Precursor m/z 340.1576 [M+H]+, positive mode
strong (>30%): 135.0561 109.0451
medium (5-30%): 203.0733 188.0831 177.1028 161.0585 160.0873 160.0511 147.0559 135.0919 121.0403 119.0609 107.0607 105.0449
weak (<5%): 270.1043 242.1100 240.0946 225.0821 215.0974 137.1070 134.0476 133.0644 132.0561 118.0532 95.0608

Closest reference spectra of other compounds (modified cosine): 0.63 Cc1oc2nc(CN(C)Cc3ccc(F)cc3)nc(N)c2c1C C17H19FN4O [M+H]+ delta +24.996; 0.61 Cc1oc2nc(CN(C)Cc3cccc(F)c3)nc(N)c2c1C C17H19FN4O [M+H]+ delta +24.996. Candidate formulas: C18H18FN5O (+2.3 ppm), C10H19F6N5O (+2.8 ppm), C14H27Cl2N3O2 (+6.8 ppm), C9H21F4N5O4 (-7.8 ppm); 41 CHNOPSFCl formulas within 10 ppm. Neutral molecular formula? C18H18FN5O. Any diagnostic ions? 109.0451 = fluorobenzyl. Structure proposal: CC(C)N(C(=O)c1cn(Cc2cccc(F)c2)nn1)c1cccnc1. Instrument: Bruker timsTOF Pro 2. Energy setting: 40 eV. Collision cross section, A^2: 184.8.
